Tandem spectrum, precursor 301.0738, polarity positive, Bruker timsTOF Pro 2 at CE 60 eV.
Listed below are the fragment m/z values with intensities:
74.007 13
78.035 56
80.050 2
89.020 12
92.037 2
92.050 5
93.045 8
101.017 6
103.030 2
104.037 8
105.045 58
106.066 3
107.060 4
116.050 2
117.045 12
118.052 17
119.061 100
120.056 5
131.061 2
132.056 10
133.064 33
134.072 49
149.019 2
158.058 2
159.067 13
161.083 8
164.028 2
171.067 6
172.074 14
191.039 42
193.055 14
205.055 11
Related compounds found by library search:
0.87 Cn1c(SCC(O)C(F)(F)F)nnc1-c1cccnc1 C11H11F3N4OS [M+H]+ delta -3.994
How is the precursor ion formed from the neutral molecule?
[M+H]+
Uncharged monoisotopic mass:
300.0657
Formula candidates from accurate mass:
C8H17ClN4O4S (+2.1 ppm), C12H11F3N4S (+2.9 ppm), C8H14ClFN4O5 (+9.5 ppm); 54 CHNOPSFCl formulas within 10 ppm
Which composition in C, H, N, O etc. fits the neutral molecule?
C12H11F3N4S
Can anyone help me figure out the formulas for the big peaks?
193.055 C8H9N4S+; 191.039 C8H7N4S+; 78.035 C5H4N+
Can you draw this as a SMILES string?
Cn1c(SCCC(F)=C(F)F)nnc1-c1cccnc1
